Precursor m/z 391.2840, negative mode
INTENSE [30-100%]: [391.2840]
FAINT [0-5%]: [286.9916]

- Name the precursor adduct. [M-H]-
- Formulas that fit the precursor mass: C25H41FS (-0.1 ppm), C22H39F3O2 (+2.7 ppm), C22H42F2OS (-3.0 ppm), C24H40O4 (-3.5 ppm); 9 CHNOPSFCl formulas within 5 ppm
- Composition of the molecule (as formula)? C24H40O4
- MS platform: Orbitrap ID-X
- CE: NCE 20%
